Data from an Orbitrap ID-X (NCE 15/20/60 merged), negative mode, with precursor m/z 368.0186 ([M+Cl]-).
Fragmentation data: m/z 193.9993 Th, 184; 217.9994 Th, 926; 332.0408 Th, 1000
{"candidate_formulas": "C13H11ClF3N3O2 (0.0 ppm), C10H8N9O3P (+1.3 ppm), C11H7F4N5O3 (+2.1 ppm), C10H21Cl2N3OS2 (-3.3 ppm), C10H12ClF4N3O3 (-3.4 ppm); 44 CHNOPSFCl formulas within 5 ppm", "formula": "C13H11ClF3N3O2", "fragments": "332.0408 C13H10ClF3N3O2-; 193.9993 C7H4ClF3N-", "groups": "aniline nitrogen, benzene ring, pyrimidine, trifluoromethyl, aryl chloride", "smiles": "Cn1c(Nc2ccc(Cl)c(C(F)(F)F)c2)cc(=O)n(C)c1=O"}
